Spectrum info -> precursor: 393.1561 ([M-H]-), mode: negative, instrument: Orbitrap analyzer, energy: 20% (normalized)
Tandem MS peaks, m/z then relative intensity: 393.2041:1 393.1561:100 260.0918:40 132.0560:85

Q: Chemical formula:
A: C21H22N4O4
Q: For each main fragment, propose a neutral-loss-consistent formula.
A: 260.0918 C14H14NO4-
Q: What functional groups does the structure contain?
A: amide; benzene ring; imidazole
Q: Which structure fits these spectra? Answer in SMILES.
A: CCC(C)C(NC(=O)c1ccc2c(c1)OCO2)C(=O)Nc1nc2ccccc2[nH]1
Q: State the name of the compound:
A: N-(1H-1,3-BENZODIAZOL-2-YL)-2-[(2H-1,3-BENZODIOXOL-5-YL)FORMAMIDO]-3-METHYLPENTANAMIDE
